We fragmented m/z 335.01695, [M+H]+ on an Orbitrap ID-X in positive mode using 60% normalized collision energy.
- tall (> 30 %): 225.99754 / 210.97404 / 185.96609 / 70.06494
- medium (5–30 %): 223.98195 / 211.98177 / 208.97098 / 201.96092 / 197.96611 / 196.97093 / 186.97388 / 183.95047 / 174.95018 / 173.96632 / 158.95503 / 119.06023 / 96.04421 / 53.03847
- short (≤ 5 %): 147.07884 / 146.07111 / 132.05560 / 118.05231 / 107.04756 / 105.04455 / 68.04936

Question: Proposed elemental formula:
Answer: C10H15BrN4O2S
Question: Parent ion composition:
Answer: C10H16BrN4O2S+
Question: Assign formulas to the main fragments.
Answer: 225.99754 C8H9BrN3+; 185.96609 C5H5BrN3+; 70.06494 C4H8N+
Question: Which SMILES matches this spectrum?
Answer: CN(C1CCN(c2ncc(Br)cn2)C1)S(C)(=O)=O
Question: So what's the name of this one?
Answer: N-[1-(5-bromopyrimidin-2-yl)pyrrolidin-3-yl]-N-methylmethanesulfonamide
